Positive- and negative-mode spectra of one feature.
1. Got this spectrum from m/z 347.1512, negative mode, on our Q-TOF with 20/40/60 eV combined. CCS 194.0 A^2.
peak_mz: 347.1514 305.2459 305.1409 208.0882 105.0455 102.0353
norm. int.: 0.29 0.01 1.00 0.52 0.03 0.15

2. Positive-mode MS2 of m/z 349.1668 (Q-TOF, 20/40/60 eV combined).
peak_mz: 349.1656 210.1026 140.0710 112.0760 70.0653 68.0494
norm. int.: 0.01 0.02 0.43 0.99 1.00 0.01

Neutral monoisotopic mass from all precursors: 348.1585 from 347.1512 as [M-H]-; 348.1595 from 349.1668 as [M+H]+.
Q: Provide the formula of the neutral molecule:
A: C20H20N4O2
Q: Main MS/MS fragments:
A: from the [M-H]- precursor, 305.1409 C18H17N4O-, 208.0882 C13H10N3-, 102.0353 C7H4N-
Q: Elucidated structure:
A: CC(=O)N1CCCC1C(=O)Nc1ccc(-n2ncc3ccccc32)cc1
